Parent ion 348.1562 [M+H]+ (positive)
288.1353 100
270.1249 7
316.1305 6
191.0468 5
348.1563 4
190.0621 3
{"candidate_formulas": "C17H21N3O5 (+2.3 ppm), C15H26NO6P (-2.5 ppm), C14H25ClF3NO3 (+4.1 ppm), C12H19F2N7O3 (-8.1 ppm); 60 CHNOPSFCl formulas within 10 ppm", "formula": "C17H21N3O5", "rdbe": "9", "smiles": "c1(=O)c2c(C(=O)NC3(C(=O)OC)CCCCC3)c(C)oc2ncn1C", "instrument": "Bruker timsTOF Pro 2", "collision_energy": "20 eV", "ccs": "178.2"}
